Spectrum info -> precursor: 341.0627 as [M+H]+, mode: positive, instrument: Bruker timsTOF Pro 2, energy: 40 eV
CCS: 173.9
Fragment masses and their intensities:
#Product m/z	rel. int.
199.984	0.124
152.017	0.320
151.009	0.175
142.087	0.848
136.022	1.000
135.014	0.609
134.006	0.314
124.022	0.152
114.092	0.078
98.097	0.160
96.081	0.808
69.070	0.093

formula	C14H16N2O4S2
smiles	CC1CCCN(S(=O)(=O)c2cnc3ccsc3c2)C1C(=O)O
